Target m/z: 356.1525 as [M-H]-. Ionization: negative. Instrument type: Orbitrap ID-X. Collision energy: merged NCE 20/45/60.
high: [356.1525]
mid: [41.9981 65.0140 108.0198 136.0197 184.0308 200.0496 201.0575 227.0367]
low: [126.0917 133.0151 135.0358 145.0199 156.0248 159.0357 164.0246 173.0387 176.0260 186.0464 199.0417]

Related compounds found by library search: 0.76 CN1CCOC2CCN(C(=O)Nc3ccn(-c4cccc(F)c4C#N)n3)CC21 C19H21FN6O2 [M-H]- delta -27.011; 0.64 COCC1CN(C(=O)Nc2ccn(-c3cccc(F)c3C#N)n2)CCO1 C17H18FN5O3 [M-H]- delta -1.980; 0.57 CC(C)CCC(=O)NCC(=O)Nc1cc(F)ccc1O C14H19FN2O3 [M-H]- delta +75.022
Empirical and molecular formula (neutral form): C18H20FN5O2
Identify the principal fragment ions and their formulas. 184.0308 C10H3FN3-, 65.0140 C3HN2-, 41.9981 CNO-
Name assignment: N-[1-(2-cyano-3-fluorophenyl)-1H-pyrazol-3-yl]-4-(2-hydroxyethyl)piperidine-1-carboxamide
Top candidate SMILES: N#Cc1c(F)cccc1-n1ccc(NC(=O)N2CCC(CCO)CC2)n1
